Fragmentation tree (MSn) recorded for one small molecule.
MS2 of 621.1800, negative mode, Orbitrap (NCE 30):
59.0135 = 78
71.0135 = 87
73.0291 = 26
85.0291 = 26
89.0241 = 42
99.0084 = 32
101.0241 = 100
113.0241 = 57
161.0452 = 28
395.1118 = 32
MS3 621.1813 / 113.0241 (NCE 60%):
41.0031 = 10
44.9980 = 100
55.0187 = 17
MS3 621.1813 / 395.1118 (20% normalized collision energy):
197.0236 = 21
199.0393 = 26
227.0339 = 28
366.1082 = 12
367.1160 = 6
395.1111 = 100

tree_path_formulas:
C29H33O15-, minus C24H28O12 gives C5H5O3-
C29H33O15-, minus C7H14O8 gives C22H19O7-
Which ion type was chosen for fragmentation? [M+HCOO]-
What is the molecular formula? C28H32O13
So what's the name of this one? Podophyllotoxin 4-O-glucoside
Write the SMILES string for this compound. COc1cc(C2c3cc4c(cc3C(OC3OC(CO)C(O)C(O)C3O)C3COC(=O)C23)OCO4)cc(OC)c1OC
